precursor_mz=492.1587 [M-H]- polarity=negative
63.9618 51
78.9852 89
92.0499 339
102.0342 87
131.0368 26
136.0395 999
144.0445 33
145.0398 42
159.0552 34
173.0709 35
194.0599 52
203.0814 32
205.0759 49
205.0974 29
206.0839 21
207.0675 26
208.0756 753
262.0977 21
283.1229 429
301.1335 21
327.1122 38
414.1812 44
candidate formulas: C14H31Cl2FN9O3P (+2.3 ppm), C26H27N3O5S (-2.4 ppm), C17H27ClF2N9O2P (-4.5 ppm); 167 CHNOPSFCl formulas within 5 ppm
formula: C26H27N3O5S
smiles: CS(=O)(=O)N(Cc1ccccc1)c1ccccc1C(=O)Nc1ccccc1C(=O)N1CCOCC1
instrument: Orbitrap ID-X
collision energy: NCE 60
